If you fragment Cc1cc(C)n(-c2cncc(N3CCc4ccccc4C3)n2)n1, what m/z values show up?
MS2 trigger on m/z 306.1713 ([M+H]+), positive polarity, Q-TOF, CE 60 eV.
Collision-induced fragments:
major (above 30% of base peak): 115.0548 [C9H7+]; 128.0610; 81.0456 [C4H5N2+]; 129.0700; 132.0812 [C9H10N+]; 127.0550
moderate (5-30%): 130.0663 [C9H8N+]; 91.0547 [C7H7+]; 121.0765; 80.0504 [C5H6N+]; 105.0701 [C8H9+]; 146.0719; 119.0611 [C7H7N2+]; 156.0812
CCS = 177.1
